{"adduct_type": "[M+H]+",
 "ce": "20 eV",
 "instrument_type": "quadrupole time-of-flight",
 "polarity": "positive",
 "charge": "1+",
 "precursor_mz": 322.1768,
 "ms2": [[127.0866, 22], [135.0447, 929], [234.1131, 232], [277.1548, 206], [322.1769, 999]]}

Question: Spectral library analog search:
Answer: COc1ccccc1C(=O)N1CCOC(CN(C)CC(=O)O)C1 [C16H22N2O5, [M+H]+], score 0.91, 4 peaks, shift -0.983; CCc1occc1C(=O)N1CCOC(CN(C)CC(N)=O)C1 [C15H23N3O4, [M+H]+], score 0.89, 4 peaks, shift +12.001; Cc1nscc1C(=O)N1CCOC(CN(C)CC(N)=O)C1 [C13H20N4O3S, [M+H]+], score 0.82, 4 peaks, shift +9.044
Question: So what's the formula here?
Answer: C16H23N3O4
Question: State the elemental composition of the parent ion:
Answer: C16H24N3O4+
Question: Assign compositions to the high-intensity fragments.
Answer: 277.1548 C15H21N2O3+; 234.1131 C13H16NO3+; 135.0447 C8H7O2+
Question: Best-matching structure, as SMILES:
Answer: COc1ccc(C(=O)N2CCOC(CN(C)CC(N)=O)C2)cc1
